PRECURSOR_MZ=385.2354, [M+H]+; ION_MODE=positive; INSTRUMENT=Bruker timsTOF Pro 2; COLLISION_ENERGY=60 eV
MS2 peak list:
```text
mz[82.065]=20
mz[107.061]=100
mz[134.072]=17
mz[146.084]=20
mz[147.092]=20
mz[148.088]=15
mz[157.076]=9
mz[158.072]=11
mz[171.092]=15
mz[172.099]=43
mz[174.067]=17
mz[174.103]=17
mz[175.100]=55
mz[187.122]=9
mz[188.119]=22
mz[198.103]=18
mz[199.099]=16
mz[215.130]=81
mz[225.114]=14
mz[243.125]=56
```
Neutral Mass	384.2274
Precursor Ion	C20H29N6O2+
Fragments	243.125 C13H15N4O+; 215.130 C12H15N4+; 188.119 C11H14N3+; 175.100 C9H11N4+; 107.061 C6H7N2+
Formula	C20H28N6O2
Rdbe	10
Groups	amide; piperidine; pyrazole; pyrimidine
Smiles	Cc1cc(C)nc(-n2cc(C(=O)N3CCC(CC(N)=O)CC3)c(C(C)C)n2)n1
